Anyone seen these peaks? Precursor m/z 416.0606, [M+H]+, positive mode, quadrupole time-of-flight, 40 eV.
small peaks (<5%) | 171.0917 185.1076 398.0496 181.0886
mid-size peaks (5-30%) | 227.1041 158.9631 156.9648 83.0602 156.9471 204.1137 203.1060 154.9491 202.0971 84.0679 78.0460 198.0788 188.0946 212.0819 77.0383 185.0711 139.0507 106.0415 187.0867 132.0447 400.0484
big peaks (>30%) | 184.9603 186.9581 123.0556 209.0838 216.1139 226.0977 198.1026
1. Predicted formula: C19H18BrN3O3
2. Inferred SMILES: Cc1c(NC(=O)COc2ccc(Br)cc2)c(=O)n(-c2ccccc2)n1C
3. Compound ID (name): 2-(4-bromophenoxy)-N-(1,5-dimethyl-3-oxo-2-phenyl-2,3-dihydro-1H-pyrazol-4-yl)acetamide
